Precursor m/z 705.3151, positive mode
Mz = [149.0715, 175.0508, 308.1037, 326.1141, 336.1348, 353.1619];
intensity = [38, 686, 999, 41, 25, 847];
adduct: [2M+H]+
formula: C19H20N4O3
rdbe: 12
smiles: c1ccc(C(=O)NCC)cc1CNC(=O)c1cn(C)nc1-c1ccoc1
instrument: Bruker timsTOF Pro 2
collision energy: 40 eV
ccs: 250.9
